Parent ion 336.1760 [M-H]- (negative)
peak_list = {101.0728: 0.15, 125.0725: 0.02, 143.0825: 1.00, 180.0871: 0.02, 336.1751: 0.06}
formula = C17H27N3O2S
groups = amide; thiazole
smiles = CC(=O)NC(C)(C)C(=O)NCCc1nc(C2CCCCC2)cs1
name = N-[2-(4-cyclohexyl-1,3-thiazol-2-yl)ethyl]-2-acetamido-2-methylpropanamide
instrument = Bruker timsTOF Pro 2
collision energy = 20 eV
ccs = 194.9
